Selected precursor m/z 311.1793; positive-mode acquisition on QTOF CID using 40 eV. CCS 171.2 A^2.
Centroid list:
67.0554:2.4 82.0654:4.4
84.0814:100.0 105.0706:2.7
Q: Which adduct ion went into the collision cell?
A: [M+H]+
Q: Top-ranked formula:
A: C16H26N2O2S
Q: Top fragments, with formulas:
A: 84.0814 C5H10N+, 82.0654 C5H8N+
Q: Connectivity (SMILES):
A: CCCN(C1CCNCC1)S(=O)(=O)c1ccccc1CC
